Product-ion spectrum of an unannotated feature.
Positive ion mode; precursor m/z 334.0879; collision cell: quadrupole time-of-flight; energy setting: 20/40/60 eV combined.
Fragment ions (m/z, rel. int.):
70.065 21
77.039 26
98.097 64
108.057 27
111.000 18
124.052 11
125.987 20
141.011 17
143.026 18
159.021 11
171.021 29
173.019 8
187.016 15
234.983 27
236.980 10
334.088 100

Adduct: [M+H]+
Neutral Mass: 333.0802
Fragments: 234.983 C8H8ClO4S+, 171.021 C8H8ClO2+, 98.097 C6H12N+, 77.039 C6H5+, 70.065 C4H8N+
Formula: C14H20ClNO4S
Rdbe: 5
Groups: methoxy, sulfonamide, benzene ring, aryl chloride
Smiles: C1CCCCN(S(=O)(=O)c2cc(OC)c(Cl)cc2OC)C1
